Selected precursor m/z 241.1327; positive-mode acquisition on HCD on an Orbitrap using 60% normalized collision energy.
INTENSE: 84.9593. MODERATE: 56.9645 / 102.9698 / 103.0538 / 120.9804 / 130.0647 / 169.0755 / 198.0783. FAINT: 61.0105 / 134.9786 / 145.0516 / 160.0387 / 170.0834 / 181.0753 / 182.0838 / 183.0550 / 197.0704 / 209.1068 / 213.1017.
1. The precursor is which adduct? [M+H-H2O]+
2. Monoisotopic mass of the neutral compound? 258.1368
3. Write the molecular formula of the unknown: C15H18N2O2
